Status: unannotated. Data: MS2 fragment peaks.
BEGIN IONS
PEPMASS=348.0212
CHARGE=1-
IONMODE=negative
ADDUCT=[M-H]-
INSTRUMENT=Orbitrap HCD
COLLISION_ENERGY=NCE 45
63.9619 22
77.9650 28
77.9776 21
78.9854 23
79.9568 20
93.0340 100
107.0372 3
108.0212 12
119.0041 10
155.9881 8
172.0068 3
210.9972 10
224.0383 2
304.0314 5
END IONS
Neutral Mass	349.0290
Precursor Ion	C12H14NO7S2-
Fragments	119.0041 C3H5NO2S-; 108.0212 C6H4O2-; 93.0340 C6H5O-; 79.9568 O3S-; 78.9854 CH3O2S-; 77.9776 CH2O2S-; 77.9650 NO2S-; 63.9619 O2S-
Formula	C12H15NO7S2
Rdbe	6
Groups	carboxylic acid; phenol; sulfonamide; benzene ring
Smiles	CC1(NS(=O)(=O)c2ccc(O)c(C(=O)O)c2)CCS(=O)(=O)C1
